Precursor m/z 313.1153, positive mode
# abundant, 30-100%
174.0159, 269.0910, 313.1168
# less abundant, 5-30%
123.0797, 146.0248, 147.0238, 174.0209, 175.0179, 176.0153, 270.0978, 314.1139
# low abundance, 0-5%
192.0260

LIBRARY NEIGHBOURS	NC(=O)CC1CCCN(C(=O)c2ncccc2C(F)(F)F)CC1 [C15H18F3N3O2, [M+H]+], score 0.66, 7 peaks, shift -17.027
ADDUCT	[M+H-H2O]+
FORMULA	C15H17F3N2O3
PRECURSOR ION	C15H16F3N2O2+
GROUPS	carboxylic acid; amide; pyridine; piperidine; trifluoromethyl
NAME	3-{1-[3-(trifluoromethyl)pyridine-2-carbonyl]piperidin-3-yl}propanoic acid
SMILES	O=C(O)CCC1CCCN(C(=O)c2ncccc2C(F)(F)F)C1
INSTRUMENT	Bruker timsTOF Pro 2
COLLISION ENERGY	20 eV
CCS	158.6
